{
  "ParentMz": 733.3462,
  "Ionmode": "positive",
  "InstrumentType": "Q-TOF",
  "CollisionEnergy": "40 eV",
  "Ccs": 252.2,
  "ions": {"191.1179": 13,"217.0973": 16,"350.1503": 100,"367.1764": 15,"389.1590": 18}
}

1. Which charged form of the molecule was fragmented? [2M+H]+
2. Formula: C20H22N4O3
3. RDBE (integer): 12
4. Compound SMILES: NC(=O)c1cc(NC(=O)N2CCc3c(cccc3NC(C)=O)C2)ccc1C
